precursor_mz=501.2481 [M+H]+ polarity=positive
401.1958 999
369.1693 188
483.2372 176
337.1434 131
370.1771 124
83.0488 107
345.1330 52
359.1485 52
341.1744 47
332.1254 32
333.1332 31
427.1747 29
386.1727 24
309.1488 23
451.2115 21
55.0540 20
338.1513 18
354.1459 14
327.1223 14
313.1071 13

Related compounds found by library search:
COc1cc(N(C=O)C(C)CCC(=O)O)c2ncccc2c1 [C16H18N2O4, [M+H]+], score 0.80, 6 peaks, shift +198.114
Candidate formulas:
C28H36O8 (-0.4 ppm), C29H35ClF2N2O (+0.5 ppm), C19H36ClF3N8S (-3.2 ppm); 116 CHNOPSFCl formulas within 5 ppm
Formula:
C28H36O8
Parent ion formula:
C28H37O8+
MS2 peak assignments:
483.2372 C28H35O7+; 401.1958 C23H29O6+; 370.1771 C22H26O5+; 369.1693 C22H25O5+; 337.1434 C21H21O4+
Mass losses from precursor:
H2O (water) to 483.2372
To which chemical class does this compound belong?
Phenylpropanoids and polyketides / Tannins
Which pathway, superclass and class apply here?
Shikimates and Phenylpropanoids / Lignans
Give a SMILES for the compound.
CC=C(C)C(=O)Oc1c(OC)c(OC)cc2c1-c1c(cc(OC)c(OC)c1OC)CC(C)(O)C(C)C2
Instrument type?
Orbitrap ID-X
Collision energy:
merged NCE 15/20
